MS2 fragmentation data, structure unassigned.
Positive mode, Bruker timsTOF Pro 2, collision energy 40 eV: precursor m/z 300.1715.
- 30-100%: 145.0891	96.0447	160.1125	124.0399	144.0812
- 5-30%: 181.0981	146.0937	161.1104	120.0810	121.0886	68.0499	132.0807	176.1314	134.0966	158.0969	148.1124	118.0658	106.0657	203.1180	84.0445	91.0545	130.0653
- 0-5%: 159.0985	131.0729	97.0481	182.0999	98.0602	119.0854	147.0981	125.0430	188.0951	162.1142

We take [M+H]+, so the intact neutral weighs 300.1715 - 1.0073 = 299.1642 Da.
Within 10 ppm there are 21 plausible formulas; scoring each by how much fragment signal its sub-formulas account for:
C14H22FN3O3 -1.0 ppm, 86%
C15H26NO3P -2.7 ppm, 87%
C17H21N3O2 +2.8 ppm, 92%
C14H25N3O2S -8.4 ppm, 88%
The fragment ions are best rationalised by C17H21N3O2 (delta +2.8 ppm, RDBE 9).
Key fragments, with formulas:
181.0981 C9H13N2O2+, loss of C8H9N
160.1125 C11H14N+, loss of C6H8N2O2
145.0891 C10H11N+, loss of C7H11N2O2
144.0812 C10H10N+, loss of C7H12N2O2
124.0399 C6H6NO2+, loss of C11H16N2
121.0886 C8H11N+, loss of C9H11N2O2
120.0810 C8H10N+, loss of C9H12N2O2
96.0447 C5H6NO+, loss of C12H16N2O
68.0499 C4H6N+, loss of C13H16N2O2
These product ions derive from Cc1nc(C)c(C(=O)N2Cc3ccccc3N(C)CC2C)o1, molecular formula C17H21N3O2.
